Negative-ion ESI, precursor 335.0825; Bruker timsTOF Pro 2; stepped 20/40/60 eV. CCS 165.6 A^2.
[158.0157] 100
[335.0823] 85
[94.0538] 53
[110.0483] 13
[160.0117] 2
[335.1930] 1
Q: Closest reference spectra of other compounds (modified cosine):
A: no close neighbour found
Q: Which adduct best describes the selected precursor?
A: [M-H]-
Q: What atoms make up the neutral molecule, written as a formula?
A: C14H16N4O4S
Q: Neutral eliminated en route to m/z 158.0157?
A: C9H9N2O2
Q: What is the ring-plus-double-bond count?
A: 9
Q: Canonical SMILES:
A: c12ccccc1N(S(=O)(=O)c1c(C)n[nH]c1C)CC(C(N)=O)O2
